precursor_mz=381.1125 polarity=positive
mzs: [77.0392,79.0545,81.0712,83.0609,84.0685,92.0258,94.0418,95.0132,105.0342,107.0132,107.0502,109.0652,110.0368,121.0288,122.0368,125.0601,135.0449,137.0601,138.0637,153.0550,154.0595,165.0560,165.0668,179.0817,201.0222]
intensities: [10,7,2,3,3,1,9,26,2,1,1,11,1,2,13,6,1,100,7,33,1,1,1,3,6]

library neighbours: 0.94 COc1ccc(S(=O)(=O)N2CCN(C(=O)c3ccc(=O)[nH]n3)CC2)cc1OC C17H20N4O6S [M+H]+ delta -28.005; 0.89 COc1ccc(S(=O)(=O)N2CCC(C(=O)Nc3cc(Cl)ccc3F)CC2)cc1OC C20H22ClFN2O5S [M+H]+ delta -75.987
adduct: [M+H]+
formula: C17H20N2O6S
precursor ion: C17H21N2O6S+
smiles: S(=O)(=O)(c1ccc(OC)c(OC)c1)N1CCN(C(=O)c2ccco2)CC1
name: 1-(3,4-dimethoxybenzenesulfonyl)-4-(furan-2-carbonyl)piperazine
instrument: Bruker timsTOF Pro 2
collision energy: 40 eV
ccs: 187.0
